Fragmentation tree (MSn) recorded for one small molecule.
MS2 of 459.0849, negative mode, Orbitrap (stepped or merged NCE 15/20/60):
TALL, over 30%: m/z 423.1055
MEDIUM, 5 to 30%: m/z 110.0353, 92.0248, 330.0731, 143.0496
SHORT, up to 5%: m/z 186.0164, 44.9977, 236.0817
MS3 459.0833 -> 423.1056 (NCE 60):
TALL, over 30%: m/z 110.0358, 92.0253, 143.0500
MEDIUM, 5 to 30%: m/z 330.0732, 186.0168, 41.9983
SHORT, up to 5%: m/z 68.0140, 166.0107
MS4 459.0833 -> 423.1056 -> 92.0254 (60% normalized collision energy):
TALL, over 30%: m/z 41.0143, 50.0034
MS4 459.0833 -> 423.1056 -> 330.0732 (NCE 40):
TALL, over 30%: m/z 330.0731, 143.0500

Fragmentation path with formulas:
C22H15ClF3N4O2- -(ClH)-> C22H14F3N4O2- -(C18H12F3NO2)-> C4H2N3-
Adduct: [M+Cl]-
Formula: C22H15F3N4O2
Smiles: Nc1nccc(Oc2ccc3c(C(=O)Nc4cccc(C(F)(F)F)c4)cccc3c2)n1
